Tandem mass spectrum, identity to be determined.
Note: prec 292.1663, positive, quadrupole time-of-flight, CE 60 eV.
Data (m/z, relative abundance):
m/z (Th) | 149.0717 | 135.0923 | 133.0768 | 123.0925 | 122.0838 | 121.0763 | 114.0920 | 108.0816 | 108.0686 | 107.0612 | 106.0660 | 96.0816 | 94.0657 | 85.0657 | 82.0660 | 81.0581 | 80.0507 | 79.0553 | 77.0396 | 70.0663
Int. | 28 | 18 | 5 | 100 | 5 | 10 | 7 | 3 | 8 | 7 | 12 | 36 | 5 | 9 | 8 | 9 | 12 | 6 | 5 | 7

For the [M+H]+ case the neutral comes to 292.1663 - 1.0073 = 291.1590 Da.
Only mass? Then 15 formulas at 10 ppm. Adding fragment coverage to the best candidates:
C8H21N9OS +0.2 ppm, 87%
C15H21N3O3 +2.5 ppm, 98%
C9H22N7O2P +6.1 ppm, 87%
C8H18FN9O2 +7.8 ppm, 89%
C10H19F2N7O -9.9 ppm, 89%
Final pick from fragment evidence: C15H21N3O3, at +2.5 ppm, RDBE 7.
Product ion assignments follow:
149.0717 C8H9N2O+, loss of C7H13NO2
135.0923 C8H11N2+, loss of C7H11NO3
123.0925 C7H11N2+, loss of C8H11NO3
96.0816 C6H10N+, loss of C9H12N2O3
80.0507 C5H6N+, loss of C10H16N2O3
Substructures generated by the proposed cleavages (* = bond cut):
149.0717 *C(=O)Nc1ccc(C)nc1C
123.0925 *Nc1ccc(C)nc1C
Hence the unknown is Cc1ccc(NC(=O)CN2CCCCC(O)C2=O)c(C)n1, corresponding to C15H21N3O3.
